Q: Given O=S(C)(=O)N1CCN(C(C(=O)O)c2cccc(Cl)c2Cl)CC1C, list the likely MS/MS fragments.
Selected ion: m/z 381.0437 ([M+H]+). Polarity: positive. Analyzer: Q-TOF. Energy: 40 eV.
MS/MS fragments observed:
146.977 <28>(C6H5Cl2+) 158.977 <38>(C7H5Cl2+)
174.972 <83>(C7H5Cl2O+) 179.085 <28>(C6H15N2O2S+)
202.019 <79>(C9H10Cl2N+) 202.966 <43>(C8H5Cl2O2+)
246.009 <37>(C10H10Cl2NO2+) 335.039 <100>(C13H17Cl2N2O2S+)
CCS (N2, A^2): 179.9
